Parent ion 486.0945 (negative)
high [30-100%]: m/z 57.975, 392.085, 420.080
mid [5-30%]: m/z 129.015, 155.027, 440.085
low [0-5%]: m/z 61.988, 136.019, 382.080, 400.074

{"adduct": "[M+HCOO]-", "candidate_formulas": "C22H17F2N3O3S (+1.0 ppm), C25H13F6N (+2.4 ppm), C10H22Cl2FN7O7 (+4.8 ppm); 143 CHNOPSFCl formulas within 5 ppm", "formula": "C22H17F2N3O3S", "groups": "amide; benzene ring; thiazole; pyrimidine; aryl fluoride", "smiles": "Cc1nc2scc(-c3cccc(NC(=O)COc4ccc(F)cc4F)c3)n2c(=O)c1C", "instrument": "Orbitrap ID-X", "collision_energy": "NCE 20%"}
